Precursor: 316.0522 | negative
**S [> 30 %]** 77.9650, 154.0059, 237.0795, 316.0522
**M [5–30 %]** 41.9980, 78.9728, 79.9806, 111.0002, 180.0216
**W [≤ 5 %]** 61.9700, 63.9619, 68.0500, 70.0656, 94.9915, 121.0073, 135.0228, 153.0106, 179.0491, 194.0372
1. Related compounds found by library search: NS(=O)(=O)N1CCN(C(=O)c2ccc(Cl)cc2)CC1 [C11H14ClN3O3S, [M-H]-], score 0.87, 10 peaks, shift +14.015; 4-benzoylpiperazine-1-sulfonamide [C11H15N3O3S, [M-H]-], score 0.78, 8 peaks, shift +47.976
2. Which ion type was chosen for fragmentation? [M-H]-
3. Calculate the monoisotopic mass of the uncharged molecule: 317.0601
4. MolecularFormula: C12H16ClN3O3S
5. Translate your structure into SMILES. NS(=O)(=O)N1CCCN(C(=O)c2ccc(Cl)cc2)CC1
6. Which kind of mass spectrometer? Orbitrap ID-X
7. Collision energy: NCE 20/30/60 merged
